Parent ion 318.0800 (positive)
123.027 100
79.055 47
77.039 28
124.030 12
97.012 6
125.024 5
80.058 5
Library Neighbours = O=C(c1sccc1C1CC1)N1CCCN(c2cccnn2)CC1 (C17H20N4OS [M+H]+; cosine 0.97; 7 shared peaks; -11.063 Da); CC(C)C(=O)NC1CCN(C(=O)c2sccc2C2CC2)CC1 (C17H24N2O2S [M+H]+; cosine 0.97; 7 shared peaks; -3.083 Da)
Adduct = [M+H]+
Formula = C16H15NO4S
Precursor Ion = C16H16NO4S+
Smiles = COc1cc(NC(=O)c2sccc2C2CC2)ccc1C(=O)O
Instrument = Bruker timsTOF Pro 2
Collision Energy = 60 eV
Ccs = 175.2
